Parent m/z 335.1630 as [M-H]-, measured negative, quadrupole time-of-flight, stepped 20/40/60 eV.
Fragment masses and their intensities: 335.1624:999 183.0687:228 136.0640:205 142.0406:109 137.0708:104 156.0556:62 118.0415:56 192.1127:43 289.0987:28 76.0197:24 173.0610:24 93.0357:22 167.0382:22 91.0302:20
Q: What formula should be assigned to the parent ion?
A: C18H19N6O-
Q: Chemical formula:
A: C18H20N6O
Q: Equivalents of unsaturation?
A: 12
Q: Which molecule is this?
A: 3-{[3-(3,5-dimethyl-1H-pyrazol-4-yl)morpholin-4-yl]methyl}imidazo[1,2-a]pyridine-6-carbonitrile
Q: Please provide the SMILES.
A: Cc1n[nH]c(C)c1C1COCCN1Cc1cnc2ccc(C#N)cn12
